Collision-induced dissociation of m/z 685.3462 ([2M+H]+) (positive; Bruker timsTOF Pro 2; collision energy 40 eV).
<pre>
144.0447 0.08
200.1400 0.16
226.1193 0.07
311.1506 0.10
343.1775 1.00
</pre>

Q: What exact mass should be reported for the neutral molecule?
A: 342.1692
Q: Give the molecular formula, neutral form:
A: C18H22N4O3
Q: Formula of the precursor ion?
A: C36H45N8O6+
Q: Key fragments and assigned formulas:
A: 343.1775 C18H23N4O3+; 311.1506 C17H19N4O2+; 226.1193 C10H16N3O3+; 200.1400 C9H18N3O2+; 144.0447 C9H6NO+
Q: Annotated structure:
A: COCCN1C(=O)NC2CN(C(=O)c3cc4ccccc4[nH]3)CCC21
Q: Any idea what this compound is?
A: (3aR,7aS)-5-(1H-indole-2-carbonyl)-1-(2-methoxyethyl)-octahydro-1H-imidazo[4,5-c]pyridin-2-one
